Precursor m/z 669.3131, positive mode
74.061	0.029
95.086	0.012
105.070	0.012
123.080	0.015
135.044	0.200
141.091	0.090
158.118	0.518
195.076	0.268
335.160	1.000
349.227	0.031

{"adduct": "[2M+H]+", "formula": "C17H22N2O5", "precursor_ion": "C34H45N4O10+", "fragments": "335.160 C17H23N2O5+, 195.076 C9H11N2O3+, 158.118 C8H16NO2+, 141.091 C8H13O2+, 135.044 C8H7O2+", "smiles": "O=C(NCc1ccc2c(c1)OCO2)NC1CCOC2(CCOC2)C1", "name": "3-[(1,3-dioxaindan-5-yl)methyl]-1-{2,6-dioxaspiro[4.5]decan-9-yl}urea", "instrument": "Bruker timsTOF Pro 2", "collision_energy": "stepped 20/40/60 eV", "ccs": "255.2"}
